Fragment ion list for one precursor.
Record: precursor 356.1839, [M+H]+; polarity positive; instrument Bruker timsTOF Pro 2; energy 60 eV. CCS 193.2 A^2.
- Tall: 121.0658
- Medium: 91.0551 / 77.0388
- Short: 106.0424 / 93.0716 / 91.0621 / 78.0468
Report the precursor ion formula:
C17H22N7O2+
Which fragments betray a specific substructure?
121.0658 = methoxybenzyl, 91.0551 = benzyl/tropylium, 77.0388 = phenyl
Assigned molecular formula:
C17H21N7O2
In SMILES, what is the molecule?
CCCC(NC(=O)c1cnn(Cc2ccc(OC)cc2)c1)c1nnn[nH]1
